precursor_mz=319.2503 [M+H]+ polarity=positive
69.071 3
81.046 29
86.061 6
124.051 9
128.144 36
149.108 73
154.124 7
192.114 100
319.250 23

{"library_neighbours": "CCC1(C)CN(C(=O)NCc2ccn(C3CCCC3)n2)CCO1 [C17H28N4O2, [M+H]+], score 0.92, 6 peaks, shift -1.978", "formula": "C18H30N4O", "fragments": "192.114 C10H14N3O+, 154.124 C9H16NO+, 149.108 C9H13N2+, 128.144 C8H18N+, 124.051 C5H6N3O+, 86.061 C4H8NO+, 81.046 C4H5N2+", "smiles": "CC(C)N(CC1CCC1)C(=O)NCc1ccn(C2CCCC2)n1", "instrument": "Bruker timsTOF Pro 2", "collision_energy": "stepped 20/40/60 eV", "ccs": "181.7"}
